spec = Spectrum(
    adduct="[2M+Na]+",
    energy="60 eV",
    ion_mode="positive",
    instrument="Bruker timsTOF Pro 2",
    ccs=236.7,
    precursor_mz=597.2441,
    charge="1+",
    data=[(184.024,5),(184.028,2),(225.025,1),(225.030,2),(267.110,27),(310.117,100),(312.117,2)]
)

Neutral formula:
C15H17N3O3
Interpreted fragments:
310.117 C15H17N3NaO3+
Best-matching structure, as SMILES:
O=C(COc1ccccc1-c1nnco1)N1CCCCC1
